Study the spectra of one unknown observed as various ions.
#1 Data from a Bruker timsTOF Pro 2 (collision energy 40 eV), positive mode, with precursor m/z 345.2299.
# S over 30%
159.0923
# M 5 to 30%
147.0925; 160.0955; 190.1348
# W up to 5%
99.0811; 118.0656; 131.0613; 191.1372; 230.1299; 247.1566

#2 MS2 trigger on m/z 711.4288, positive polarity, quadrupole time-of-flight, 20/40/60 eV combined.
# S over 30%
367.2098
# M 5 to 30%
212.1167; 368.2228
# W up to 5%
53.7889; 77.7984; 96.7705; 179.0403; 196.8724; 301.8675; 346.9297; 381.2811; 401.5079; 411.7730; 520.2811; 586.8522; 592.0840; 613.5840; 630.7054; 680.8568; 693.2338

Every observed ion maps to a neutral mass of 344.2226 from 345.2299 as [M+H]+; 344.2198 from 711.4288 as [2M+Na]+.
{"formula": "C19H28N4O2", "fragments": "from the [2M+Na]+ precursor, 367.2098 C19H28N4NaO2+, 212.1167 C11H15N3Na+", "smiles": "N(C)(Cc1nc2ccccc2n1CC)C(=O)CNC(=O)CC(C)(C)C"}
